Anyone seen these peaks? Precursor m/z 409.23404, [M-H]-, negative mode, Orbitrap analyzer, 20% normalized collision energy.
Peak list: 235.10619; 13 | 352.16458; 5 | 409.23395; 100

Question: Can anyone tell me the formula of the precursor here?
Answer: C22H29N6O2-
Question: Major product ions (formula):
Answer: 352.16458 C18H20N6O2-; 235.10619 C10H13N5O2-
Question: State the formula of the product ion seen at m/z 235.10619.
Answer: C10H13N5O2-
Question: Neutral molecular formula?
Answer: C22H30N6O2
Question: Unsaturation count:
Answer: 11
Question: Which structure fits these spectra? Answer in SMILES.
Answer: CCCCOc1nc(N)c2c(n1)N(Cc1cccc(CN3CCCC3)c1)CC(=O)N2
Question: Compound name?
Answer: Vesatolimod
